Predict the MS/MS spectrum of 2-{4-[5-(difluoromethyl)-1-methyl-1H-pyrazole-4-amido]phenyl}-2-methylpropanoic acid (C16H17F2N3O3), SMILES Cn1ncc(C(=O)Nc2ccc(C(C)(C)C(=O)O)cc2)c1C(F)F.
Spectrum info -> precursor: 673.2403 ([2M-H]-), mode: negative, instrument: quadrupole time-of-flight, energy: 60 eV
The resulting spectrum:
292.127 = 100 = C15H16F2N3O-; 252.114 = 94 = C15H14N3O-; 272.120 = 41 = C15H15FN3O-; 224.119 = 24 = C14H14N3-; 197.108 = 12; 171.092 = 12; 222.104 = 11 = C14H12N3-; 144.081 = 5 = C10H10N-.
